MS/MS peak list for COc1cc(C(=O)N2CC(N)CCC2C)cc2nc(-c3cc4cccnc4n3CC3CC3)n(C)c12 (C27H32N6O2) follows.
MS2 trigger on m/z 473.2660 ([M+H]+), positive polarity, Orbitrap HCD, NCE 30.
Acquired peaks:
major (above 30% of base peak) | 359.150
moderate (5-30%) | 98.096, 305.104, 473.266
minor (below 5%) | 119.085
